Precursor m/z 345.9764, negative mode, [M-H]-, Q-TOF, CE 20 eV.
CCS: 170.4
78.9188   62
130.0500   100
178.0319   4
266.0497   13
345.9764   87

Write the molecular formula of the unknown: C12H14BrNO4S
Which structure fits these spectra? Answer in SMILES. C1(C(=O)O)CN(C(=O)C(C)c2ccc(Br)s2)CCO1
